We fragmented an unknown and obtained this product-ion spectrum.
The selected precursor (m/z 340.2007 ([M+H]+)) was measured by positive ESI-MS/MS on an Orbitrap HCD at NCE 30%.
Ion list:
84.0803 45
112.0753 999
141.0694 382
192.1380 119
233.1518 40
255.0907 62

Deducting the [M+H]+ adduct from the precursor gives 340.2007 - 1.0073 = 339.1934 Da.
Against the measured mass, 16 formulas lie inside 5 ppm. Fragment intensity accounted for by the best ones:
C13H22FN9O +0.9 ppm, 96%
C10H23F2N9O2 -2.5 ppm, 89%
C13H30N3O5P +3.3 ppm, 71%
C20H25N3O2 -3.7 ppm, 96%
C11H27FN7O2P -4.0 ppm, 73%
Result: C20H25N3O2 (-3.7 ppm, RDBE 10). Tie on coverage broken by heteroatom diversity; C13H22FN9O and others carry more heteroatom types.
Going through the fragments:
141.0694 C11H9+, loss of C9H17N3O2
112.0753 C6H10NO+, loss of C14H16N2O
84.0803 C5H10N+, loss of C15H16N2O2; tetrahydropyridinium (piperidine type)
Candidate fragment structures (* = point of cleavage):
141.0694 *Cc1cccc2ccccc12
84.0803 *C1CCN(*)CC1
Everything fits N(C)(C)C(=O)N1CCC(C(=O)NCc2cccc3ccccc23)CC1, a C20H25N3O2 molecule.
